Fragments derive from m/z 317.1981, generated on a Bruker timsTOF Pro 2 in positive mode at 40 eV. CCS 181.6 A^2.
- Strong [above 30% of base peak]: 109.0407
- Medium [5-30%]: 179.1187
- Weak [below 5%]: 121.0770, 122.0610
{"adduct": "[M+H]+", "formula": "C17H24N4O2", "precursor_ion": "C17H25N4O2+", "smiles": "CCC(CC)n1ncc(C(=O)NC(CO)c2ccccn2)c1C", "name": "N-[2-hydroxy-1-(pyridin-2-yl)ethyl]-5-methyl-1-(pentan-3-yl)-1H-pyrazole-4-carboxamide"}
